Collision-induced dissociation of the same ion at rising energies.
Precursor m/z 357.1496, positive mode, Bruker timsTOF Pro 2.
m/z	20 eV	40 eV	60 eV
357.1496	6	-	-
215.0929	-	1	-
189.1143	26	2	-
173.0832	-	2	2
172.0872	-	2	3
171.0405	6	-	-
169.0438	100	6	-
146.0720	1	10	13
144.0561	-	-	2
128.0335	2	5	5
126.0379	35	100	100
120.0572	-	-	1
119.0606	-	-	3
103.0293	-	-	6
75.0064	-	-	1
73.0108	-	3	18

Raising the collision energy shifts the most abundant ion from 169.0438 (C7H9N2OS+) to 126.0379 (C6H8NS+).
{"adduct": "[M+H]+", "formula": "C17H20N6OS", "name": "4-(5-cyanopyridin-2-yl)-N-[1-(4-methyl-1,3-thiazol-2-yl)ethyl]piperazine-1-carboxamide", "smiles": "Cc1csc(C(C)NC(=O)N2CCN(c3ccc(C#N)cn3)CC2)n1"}
